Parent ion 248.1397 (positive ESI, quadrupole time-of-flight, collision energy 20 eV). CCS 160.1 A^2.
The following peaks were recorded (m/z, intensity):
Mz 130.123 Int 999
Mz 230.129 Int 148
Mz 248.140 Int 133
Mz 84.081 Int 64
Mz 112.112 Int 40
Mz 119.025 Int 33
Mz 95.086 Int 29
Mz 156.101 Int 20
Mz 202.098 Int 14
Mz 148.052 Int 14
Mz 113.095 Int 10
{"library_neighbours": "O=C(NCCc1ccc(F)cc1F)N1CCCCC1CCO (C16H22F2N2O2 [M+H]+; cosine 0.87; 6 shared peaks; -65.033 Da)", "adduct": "[M+H]+", "formula": "C13H17N3O2", "precursor_ion": "C13H18N3O2+", "smiles": "N#Cc1c[nH]c(C(=O)N2CCCCC2CCO)c1", "name": "5-[2-(2-hydroxyethyl)piperidine-1-carbonyl]-1H-pyrrole-3-carbonitrile"}
